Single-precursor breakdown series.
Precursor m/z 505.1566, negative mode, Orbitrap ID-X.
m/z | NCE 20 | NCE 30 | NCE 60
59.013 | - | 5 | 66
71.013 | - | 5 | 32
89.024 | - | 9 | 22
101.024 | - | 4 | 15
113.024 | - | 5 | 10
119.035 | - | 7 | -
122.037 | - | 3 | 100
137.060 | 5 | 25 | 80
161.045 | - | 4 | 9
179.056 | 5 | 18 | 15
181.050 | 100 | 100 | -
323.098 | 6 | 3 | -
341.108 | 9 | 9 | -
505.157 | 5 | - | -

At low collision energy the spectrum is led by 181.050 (C9H9O4-); at high energy, 122.037 (C7H6O2-) takes over.
Name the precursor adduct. [M-H]-. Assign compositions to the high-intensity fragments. 181.050 C9H9O4-, 179.056 C6H11O6-, 137.060 C8H9O2-, 122.037 C7H6O2-, 101.024 C4H5O3-, 89.024 C3H5O3-, 71.013 C3H3O2-, 59.013 C2H3O2-. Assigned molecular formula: C21H30O14. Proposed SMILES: COc1cc(O)cc(C)c1C(=O)OC1C(CO)OC(OC2C(O)C(O)C(O)C(O)C2O)C(O)C1O.
